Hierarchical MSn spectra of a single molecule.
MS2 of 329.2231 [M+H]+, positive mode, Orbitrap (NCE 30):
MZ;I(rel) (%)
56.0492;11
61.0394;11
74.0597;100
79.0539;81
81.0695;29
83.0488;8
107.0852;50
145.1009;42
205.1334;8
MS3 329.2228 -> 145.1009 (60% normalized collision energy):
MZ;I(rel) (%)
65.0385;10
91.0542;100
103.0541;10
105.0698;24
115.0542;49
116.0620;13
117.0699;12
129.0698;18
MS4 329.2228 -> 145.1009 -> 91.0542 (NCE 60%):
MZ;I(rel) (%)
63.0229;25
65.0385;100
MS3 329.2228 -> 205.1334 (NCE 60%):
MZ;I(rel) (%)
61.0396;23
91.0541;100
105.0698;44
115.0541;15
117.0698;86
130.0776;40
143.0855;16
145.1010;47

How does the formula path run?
C20H29N2O2+ -(C9H16N2O2)-> C11H13+ -(C4H6)-> C7H7+
C20H29N2O2+ -(C8H12O)-> C12H17N2O+
{"formula": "C20H28N2O2", "smiles": "CC1(C)CC(NC(=O)NC2CCOC(C3CC3)C2)c2ccccc21"}
